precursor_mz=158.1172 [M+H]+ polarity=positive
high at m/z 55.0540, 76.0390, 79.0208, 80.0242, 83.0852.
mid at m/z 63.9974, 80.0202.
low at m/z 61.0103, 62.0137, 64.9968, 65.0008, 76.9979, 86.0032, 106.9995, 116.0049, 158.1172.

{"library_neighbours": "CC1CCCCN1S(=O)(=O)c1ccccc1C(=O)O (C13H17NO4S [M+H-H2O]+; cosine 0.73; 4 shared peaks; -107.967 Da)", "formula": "C8H15NO2", "fragments": "83.0852 C6H11+; 76.0390 C2H6NO2+; 55.0540 C4H7+", "smiles": "O=C(O)CNC1CCCCC1", "name": "N-cyclohexylglycine", "instrument": "Orbitrap ID-X", "collision_energy": "30% (normalized)"}
